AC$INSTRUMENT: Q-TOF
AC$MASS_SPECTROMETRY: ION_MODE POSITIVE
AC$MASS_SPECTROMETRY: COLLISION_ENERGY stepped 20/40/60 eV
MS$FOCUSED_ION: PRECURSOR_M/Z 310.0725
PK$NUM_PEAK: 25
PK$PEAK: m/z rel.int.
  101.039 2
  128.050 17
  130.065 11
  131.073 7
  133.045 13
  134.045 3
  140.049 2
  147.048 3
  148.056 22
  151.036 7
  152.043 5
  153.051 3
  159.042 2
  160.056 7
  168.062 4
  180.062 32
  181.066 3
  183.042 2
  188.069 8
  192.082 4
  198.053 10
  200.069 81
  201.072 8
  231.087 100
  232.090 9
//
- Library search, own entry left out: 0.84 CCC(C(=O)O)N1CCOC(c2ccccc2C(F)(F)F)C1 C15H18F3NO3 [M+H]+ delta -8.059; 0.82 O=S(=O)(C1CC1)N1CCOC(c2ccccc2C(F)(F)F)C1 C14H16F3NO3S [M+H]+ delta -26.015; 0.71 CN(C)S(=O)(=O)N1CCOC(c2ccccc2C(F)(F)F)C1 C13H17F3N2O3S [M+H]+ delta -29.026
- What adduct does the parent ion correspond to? [M+H]+
- Formulas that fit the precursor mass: C10H8F5N5O (+1.0 ppm), C12H14F3NO3S (+1.9 ppm), C10H17ClN3O4P (+2.3 ppm), C11H17Cl2F4N (-7.1 ppm), C9H18F3NO3S2 (-9.0 ppm); 60 CHNOPSFCl formulas within 10 ppm
- Formula: C12H14F3NO3S
- State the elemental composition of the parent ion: C12H15F3NO3S+
- Major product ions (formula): 231.087 C11H12F3NO+, 200.069 C10H9F3N+, 198.053 C10H7F3N+, 188.069 C9H9F3N+, 180.062 C10H8F2N+, 133.045 C9H6F+, 131.073 C9H9N+, 130.065 C9H8N+
- Inferred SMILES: CS(=O)(=O)N1CCOC(c2ccccc2C(F)(F)F)C1
